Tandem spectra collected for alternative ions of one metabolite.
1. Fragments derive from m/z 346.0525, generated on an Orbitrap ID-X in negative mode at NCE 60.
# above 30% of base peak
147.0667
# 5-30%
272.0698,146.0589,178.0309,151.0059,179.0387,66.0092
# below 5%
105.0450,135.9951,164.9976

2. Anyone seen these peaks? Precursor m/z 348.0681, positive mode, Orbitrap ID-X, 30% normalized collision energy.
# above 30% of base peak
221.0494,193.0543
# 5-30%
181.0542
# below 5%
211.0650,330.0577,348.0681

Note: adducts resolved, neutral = 347.0598 from 346.0525 as [M-H]-, 347.0608 from 348.0681 as [M+H]+.
Formula	C15H14ClN5OS
Fragments	from the [M-H]- precursor, 147.0667 C7H7N4-, 146.0589 C7H6N4-
Smiles	Cc1cc(C)n2nc(SCC(=O)Nc3ccc(Cl)cc3)nc2n1
